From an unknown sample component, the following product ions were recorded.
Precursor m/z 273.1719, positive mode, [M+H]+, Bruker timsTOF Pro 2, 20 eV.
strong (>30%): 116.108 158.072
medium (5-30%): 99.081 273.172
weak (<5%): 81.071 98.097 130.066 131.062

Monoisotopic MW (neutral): 272.1637. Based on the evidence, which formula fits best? C15H20N4O. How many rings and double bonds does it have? 8. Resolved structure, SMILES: CC1(CNCc2c[nH]nc2-c2cccnc2)CCCO1. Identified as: [(2-methyloxolan-2-yl)methyl]({[3-(pyridin-3-yl)-1H-pyrazol-4-yl]methyl})amine.
